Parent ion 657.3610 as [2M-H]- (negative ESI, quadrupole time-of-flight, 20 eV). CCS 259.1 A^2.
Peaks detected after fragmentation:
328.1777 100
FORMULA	C17H23N5O2
